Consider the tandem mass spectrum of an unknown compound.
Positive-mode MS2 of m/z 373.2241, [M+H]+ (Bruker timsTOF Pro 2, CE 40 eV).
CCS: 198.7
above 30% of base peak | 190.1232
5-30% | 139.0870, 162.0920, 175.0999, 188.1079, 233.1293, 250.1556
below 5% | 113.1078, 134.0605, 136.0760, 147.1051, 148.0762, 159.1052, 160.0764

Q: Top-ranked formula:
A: C20H28N4O3
Q: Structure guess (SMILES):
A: COc1cccc(N2CCCC(NC(=O)N3CCN(C4CC4)C(=O)C3)C2)c1
Q: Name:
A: 4-cyclopropyl-N-[1-(3-methoxyphenyl)piperidin-3-yl]-3-oxopiperazine-1-carboxamide
